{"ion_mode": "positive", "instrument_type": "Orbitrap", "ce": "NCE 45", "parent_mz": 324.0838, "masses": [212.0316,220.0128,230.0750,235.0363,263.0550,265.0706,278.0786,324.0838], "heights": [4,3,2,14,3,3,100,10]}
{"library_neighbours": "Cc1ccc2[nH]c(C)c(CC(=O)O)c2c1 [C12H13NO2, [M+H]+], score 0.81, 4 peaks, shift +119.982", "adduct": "[M+H]+", "candidate_formulas": "C8H16F3N3O5S (+0.8 ppm), C14H17N3O2S2 (+0.9 ppm), C9H12F3N7OS (-3.4 ppm), C11H15F6NOS (-4.1 ppm), C13H22ClNO2S2 (-4.7 ppm); 40 CHNOPSFCl formulas within 5 ppm", "formula": "C14H17N3O2S2", "rdbe": "8", "groups": "carboxylic acid, thioether, thiophene, pyrimidine", "smiles": "CSc1nc(N(C)CC(=O)O)c2c3c(sc2n1)CCCC3"}
